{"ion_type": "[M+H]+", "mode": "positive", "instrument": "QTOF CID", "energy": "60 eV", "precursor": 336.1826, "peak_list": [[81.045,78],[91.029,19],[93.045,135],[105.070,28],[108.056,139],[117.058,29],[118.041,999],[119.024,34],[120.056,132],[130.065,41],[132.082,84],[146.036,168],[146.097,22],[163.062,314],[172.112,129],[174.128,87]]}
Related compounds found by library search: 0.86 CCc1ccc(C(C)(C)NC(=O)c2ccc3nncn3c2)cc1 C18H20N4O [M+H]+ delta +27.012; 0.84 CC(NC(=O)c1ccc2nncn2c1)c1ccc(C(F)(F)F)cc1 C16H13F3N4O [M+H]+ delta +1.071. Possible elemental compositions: C19H21N5O (+2.1 ppm), C15H26FNO6 (+2.7 ppm), C13H23F2N5O3 (-4.7 ppm), C15H27ClFN3O2 (-6.7 ppm); 26 CHNOPSFCl formulas within 10 ppm. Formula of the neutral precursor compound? C19H21N5O. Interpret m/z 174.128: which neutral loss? C7H6N4O. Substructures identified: amide; aniline nitrogen; benzene ring; pyridine; pyrrolidine. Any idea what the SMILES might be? CC(NC(=O)c1ccc2nncn2c1)c1cccc(N2CCCC2)c1. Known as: N-{1-[3-(pyrrolidin-1-yl)phenyl]ethyl}-[1,2,4]triazolo[4,3-a]pyridine-6-carboxamide.
